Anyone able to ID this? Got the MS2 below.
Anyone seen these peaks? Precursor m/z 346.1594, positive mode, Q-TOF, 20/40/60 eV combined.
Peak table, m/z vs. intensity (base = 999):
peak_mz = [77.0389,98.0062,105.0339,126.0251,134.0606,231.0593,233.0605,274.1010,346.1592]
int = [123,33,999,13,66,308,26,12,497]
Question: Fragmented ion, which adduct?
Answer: [M+H]+
Question: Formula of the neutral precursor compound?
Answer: C18H23N3O2S
Question: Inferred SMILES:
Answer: C(C1CCOC1)N(C)Cc1csc(CNC(=O)c2ccccc2)n1
